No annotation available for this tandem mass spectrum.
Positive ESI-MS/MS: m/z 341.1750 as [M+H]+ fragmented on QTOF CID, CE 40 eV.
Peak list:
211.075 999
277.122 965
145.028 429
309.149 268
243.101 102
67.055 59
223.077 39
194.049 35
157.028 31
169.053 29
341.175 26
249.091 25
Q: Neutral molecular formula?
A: C16H25ClN4O2
Q: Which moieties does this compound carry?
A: methoxy; aniline nitrogen; pyrimidine; aryl chloride
Q: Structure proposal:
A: O(C)C1CCCC1Nc1nc(NC2CCCC2OC)ncc1Cl
